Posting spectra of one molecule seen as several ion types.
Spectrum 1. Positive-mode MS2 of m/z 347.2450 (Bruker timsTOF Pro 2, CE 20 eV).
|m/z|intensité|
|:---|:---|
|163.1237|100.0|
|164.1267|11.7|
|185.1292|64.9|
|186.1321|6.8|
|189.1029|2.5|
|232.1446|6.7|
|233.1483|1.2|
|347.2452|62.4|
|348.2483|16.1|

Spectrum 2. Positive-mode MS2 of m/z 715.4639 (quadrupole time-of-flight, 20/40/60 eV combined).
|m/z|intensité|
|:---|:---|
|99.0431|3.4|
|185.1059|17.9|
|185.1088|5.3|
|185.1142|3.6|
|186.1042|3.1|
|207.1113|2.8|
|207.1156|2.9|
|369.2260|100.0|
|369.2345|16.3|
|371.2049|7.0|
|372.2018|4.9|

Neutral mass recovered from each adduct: 346.2377 from 347.2450 as [M+H]+, 346.2373 from 715.4639 as [2M+Na]+.
Chemical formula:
C19H30N4O2
Fragment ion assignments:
from the [2M+Na]+ precursor, 369.2260 C19H30N4NaO2+; 186.1042 C11H12N3+; 185.1059 C10H14N2Na+
Annotated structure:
Cc1cccc(C2CCCN2C(=O)NCCN2CCOC(C)(C)C2)n1
